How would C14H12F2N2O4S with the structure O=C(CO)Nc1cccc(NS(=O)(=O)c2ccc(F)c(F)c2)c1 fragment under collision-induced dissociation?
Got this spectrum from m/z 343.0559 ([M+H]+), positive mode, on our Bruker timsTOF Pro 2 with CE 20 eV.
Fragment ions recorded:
343.056 : 45; 325.046 : 3; 287.048 : 6; 285.051 : 100; 166.074 : 7; 165.066 : 5; 148.063 : 8; 147.056 : 14
108.068 : 5; 107.060 : 4
